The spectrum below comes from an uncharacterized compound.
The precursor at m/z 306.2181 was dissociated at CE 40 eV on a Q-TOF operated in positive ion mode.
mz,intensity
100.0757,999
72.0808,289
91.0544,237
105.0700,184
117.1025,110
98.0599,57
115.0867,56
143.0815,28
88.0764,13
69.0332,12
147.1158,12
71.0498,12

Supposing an [M+H]+ ion, M works out to 306.2181 - 1.0073 = 305.2108 Da.
Formula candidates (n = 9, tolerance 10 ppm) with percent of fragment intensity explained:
C17H27N3O2 +1.6 ppm, 98%
C14H28FN3O3 -2.1 ppm, 77%
C15H32NO3P -3.8 ppm, 68%
C10H24FN9O +6.7 ppm, 76%
C14H31N3O2S -9.4 ppm, 77%
Record: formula C17H27N3O2; mass accuracy +1.6 ppm; RDBE 6; chosen by fragment support.
Identify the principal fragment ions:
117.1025 C5H13N2O+, loss of C12H15NO
115.0867 C5H11N2O+, loss of C12H17NO
105.0700 C8H9+, loss of C9H19N3O2
100.0757 C5H10NO+, loss of C12H18N2O
98.0599 C5H8NO+, loss of C12H20N2O
72.0808 C4H10N+, loss of C13H18N2O2
Fragments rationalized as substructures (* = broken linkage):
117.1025 *NCC(C)(C)C(N)=O
115.0867 *NCC(C)(C)C(N)=O
100.0757 *CC(C)(C)C(N)=O
98.0599 *CC(C)(C)C(N)=O
Formula C17H27N3O2 - structure CC(NC(=O)NCC(C)(C)C(N)=O)C(C)(C)c1ccccc1.
